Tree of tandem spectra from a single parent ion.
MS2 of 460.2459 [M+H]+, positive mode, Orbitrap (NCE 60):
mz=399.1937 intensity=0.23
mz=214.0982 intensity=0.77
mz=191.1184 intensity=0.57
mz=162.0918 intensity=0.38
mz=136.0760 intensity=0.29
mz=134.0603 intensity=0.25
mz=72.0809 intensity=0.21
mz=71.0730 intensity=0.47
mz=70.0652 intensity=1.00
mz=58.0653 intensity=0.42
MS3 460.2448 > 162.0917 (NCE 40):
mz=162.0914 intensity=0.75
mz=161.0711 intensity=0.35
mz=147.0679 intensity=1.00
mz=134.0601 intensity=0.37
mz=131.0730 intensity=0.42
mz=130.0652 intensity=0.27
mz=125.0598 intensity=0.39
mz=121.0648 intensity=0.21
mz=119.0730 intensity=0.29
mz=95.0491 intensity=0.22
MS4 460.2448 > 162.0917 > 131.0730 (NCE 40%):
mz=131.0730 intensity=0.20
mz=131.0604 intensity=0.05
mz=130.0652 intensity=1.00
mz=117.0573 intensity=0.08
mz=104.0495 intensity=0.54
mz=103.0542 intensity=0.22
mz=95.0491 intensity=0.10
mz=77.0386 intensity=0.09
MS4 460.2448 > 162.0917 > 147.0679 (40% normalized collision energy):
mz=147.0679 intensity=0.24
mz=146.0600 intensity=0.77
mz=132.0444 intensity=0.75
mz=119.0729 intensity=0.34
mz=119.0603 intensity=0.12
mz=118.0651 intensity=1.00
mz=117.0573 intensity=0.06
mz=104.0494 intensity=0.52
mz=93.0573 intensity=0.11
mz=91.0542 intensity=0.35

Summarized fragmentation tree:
C25H30N7O2+ -(C15H18N6O)-> C10H12NO+ -(CH3O)-> C9H9N+
C25H30N7O2+ -(C15H18N6O)-> C10H12NO+ -(CH3)-> C9H9NO+
Q: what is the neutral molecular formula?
C25H29N7O2
What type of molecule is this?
Organoheterocyclic compounds > Diazinanes > Piperazines
Which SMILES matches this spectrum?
c12nc(Nc3ccc(N4CCN(C)CC4)cc3OC)ncc1N(C)C(=O)c1ccccc1N2C
Library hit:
ERK5-IN-1
